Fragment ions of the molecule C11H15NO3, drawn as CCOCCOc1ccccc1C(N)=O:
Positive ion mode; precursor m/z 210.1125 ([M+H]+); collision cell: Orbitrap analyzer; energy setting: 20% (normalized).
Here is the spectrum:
m/z | Abund | ion
:--- | :--- | :---
45.0336 | 5 | C2H5O+
47.0129 | 32 | 
73.0649 | 4 | C4H9O+
75.0441 | 12 | C3H7O2+
119.0494 | 13 | C8H7O+
121.0286 | 14 | C7H5O2+
121.0650 | 11 | C8H9O+
147.0443 | 3 | C9H7O2+
149.0599 | 100 | C9H9O2+
165.0551 | 11 | C9H9O3+
193.0865 | 4 | C11H13O3+
